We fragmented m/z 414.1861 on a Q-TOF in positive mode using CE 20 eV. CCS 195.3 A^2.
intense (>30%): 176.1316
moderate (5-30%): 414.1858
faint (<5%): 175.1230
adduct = [M+H]+
neutral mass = 413.1773
formula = C22H27N3O3S
smiles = C1CC(C)N(S(=O)(=O)c2ccc3c(c2)CCCN3C(C)=O)c2ccccc2N1C
